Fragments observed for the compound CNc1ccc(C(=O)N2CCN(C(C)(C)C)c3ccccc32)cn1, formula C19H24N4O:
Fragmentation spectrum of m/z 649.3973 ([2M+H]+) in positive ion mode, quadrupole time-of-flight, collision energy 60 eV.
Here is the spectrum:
mz,intensity,formula
107.062,3,C6H7N2+
133.075,3,C8H9N2+
135.055,42,C7H7N2O+
137.072,3,C7H9N2O+
251.129,7,C15H15N4+
267.121,7,
325.203,100,C19H25N4O+
Ion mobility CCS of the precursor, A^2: 266.5
